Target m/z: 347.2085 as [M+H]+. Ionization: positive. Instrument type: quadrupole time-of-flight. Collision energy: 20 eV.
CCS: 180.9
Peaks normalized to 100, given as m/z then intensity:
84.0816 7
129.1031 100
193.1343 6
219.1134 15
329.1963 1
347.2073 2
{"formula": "C18H26N4O3", "smiles": "C1CCC(NC(=O)NCCc2cccc(C(=O)N(C)C)c2)C(=O)NC1"}
